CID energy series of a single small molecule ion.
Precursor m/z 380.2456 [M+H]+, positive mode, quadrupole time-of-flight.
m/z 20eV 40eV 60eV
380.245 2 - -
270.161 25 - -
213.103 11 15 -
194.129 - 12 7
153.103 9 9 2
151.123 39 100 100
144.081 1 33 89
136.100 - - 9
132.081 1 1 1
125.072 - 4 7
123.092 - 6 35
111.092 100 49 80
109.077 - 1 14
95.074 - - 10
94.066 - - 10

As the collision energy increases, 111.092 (C6H11N2+) gives way to 151.123 (C9H15N2+) as the dominant ion.
Major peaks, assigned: 270.161 C16H20N3O+, 213.103 C13H13N2O+, 194.129 C10H16N3O+, 151.123 C9H15N2+, 144.081 C10H10N+, 123.092 C7H11N2+, 111.092 C6H11N2+, 109.077 C6H9N2+
Which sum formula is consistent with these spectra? C22H29N5O
Putative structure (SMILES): CCC(NC(=O)N1CCCn2c(cc3ccccc32)C1)c1c(C)nn(C)c1C
